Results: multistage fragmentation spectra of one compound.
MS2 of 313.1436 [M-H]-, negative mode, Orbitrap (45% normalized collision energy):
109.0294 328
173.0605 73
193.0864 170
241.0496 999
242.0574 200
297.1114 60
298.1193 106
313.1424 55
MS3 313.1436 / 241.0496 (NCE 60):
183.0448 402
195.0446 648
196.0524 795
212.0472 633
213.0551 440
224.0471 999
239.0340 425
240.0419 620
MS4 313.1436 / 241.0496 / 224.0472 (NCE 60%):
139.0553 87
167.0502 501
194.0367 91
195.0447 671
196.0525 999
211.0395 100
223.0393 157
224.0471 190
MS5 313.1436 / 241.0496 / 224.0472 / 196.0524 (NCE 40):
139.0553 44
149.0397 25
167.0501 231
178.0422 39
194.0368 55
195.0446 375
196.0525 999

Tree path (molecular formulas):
C19H21O4-, minus C5H12 gives C14H9O4-, minus HO gives C14H8O3-, minus CO gives C13H8O2-
Empirical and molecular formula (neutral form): C19H22O4. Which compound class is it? Aryltetralin lignans. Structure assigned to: (+)-(7'S,8S,8'S)-3',4,4'-trihydroxy-5-methoxy-2,7'-cyclolignan. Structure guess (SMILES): COc1cc2c(cc1O)C(c1ccc(O)c(O)c1)C(C)C(C)C2.
